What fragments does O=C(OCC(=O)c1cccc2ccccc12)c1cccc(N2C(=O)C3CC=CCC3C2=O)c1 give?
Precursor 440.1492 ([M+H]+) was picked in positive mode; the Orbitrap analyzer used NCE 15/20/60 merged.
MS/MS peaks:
[254.0811,100] (C15H12NO3+)
[170.0597,29] (C11H8NO+)
[200.0337,7] (C11H6NO3+)
[226.0868,6] (C14H12NO2+)
[172.0392,5] (C10H6NO2+)
[132.0438,5] (C8H6NO+)
[98.0958,4]
[198.0911,4] (C13H12NO+)
